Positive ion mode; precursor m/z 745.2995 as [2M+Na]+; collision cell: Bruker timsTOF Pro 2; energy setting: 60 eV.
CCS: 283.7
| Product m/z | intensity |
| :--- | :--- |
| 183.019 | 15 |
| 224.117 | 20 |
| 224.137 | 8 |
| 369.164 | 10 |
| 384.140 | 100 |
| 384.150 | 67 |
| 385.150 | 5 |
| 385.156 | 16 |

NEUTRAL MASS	361.1539
PRECURSOR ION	C40H38N10NaO4+
FRAGMENTS	224.117 C12H15N3Na+
FORMULA	C20H19N5O2
RDBE	14
GROUPS	amide, benzene ring, furan, imidazole, pyrazole
NAME	N-{3-[(4,5-dimethyl-1H-imidazol-1-yl)methyl]phenyl}-5-(furan-2-yl)-1H-pyrazole-3-carboxamide
SMILES	Cc1ncn(Cc2cccc(NC(=O)c3cc(-c4ccco4)[nH]n3)c2)c1C
